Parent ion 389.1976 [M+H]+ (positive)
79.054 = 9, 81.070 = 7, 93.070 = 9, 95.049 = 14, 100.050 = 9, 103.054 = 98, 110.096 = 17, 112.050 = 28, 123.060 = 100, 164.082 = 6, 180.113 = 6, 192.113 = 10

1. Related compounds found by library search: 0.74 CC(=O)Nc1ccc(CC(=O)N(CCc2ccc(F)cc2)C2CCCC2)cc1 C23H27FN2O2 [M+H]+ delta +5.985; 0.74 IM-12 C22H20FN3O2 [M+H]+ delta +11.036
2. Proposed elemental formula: C20H25FN4O3
3. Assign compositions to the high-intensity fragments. 192.113 C10H14N3O+; 123.060 C8H8F+; 112.050 C4H6N3O+; 110.096 C7H12N+; 103.054 C8H7+
4. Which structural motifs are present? amide, benzene ring, pyrrolidine, aryl fluoride
5. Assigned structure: c1cc(F)cc(CCOCC(=O)N2CCC(C3CC3)C2c2n[nH]c(=O)n2C)c1
6. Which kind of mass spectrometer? Orbitrap ID-X
7. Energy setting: NCE 60
